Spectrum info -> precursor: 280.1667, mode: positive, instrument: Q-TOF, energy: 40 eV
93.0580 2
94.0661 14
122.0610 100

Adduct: [M+H]+
Candidate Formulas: C13H26ClNO3 (-2.5 ppm), C14H21N3O3 (+4.1 ppm), C12H23F2N3S (+4.8 ppm), C14H21F4N (-5.7 ppm); 11 CHNOPSFCl formulas within 10 ppm
Formula: C14H21N3O3
Fragments: 122.0610 C7H8NO+; 94.0661 C6H8N+
Smiles: COc1ccc(CN2CCCC(O)(CC(N)=O)C2)cn1
